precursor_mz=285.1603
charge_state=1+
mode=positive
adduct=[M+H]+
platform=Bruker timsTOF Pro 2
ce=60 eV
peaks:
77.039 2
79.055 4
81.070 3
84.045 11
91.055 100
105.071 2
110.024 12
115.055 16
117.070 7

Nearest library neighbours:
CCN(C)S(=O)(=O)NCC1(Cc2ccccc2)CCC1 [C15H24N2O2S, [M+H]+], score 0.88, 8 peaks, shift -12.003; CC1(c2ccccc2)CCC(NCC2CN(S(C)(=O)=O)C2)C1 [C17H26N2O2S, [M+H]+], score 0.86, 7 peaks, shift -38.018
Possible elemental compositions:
C11H26Cl2N4 (-1.5 ppm), C17H20N2O2 (+1.9 ppm), C11H25ClN2O4 (+9.6 ppm); 23 CHNOPSFCl formulas within 10 ppm
Suggest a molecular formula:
C17H20N2O2
Substructures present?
amide, benzene ring
Proposed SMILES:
Cc1cnc(C(=O)NCC2CCCC2c2ccccc2)o1
What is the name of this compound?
5-methyl-N-[(2-phenylcyclopentyl)methyl]-1,3-oxazole-2-carboxamide
